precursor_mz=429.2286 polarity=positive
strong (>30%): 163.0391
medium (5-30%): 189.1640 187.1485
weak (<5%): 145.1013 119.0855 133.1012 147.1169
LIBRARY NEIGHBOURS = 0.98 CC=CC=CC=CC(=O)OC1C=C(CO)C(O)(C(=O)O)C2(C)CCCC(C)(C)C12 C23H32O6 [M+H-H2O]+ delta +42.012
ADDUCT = [M+H-H2O]+
FORMULA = C25H34O7
FRAGMENTS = 189.1640 C14H21+; 187.1485 C14H19+; 163.0391 C9H7O3+
CLASS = Benzofurans
SMILES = CC1CCC2C(C)(C)C(OC(C)=O)C(O)CC2(C)C12Cc1c(O)cc(CO)c(C=O)c1O2
REPORTED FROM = Stachybotrys chartarum
INSTRUMENT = Orbitrap ID-X
COLLISION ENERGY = 45% (normalized)
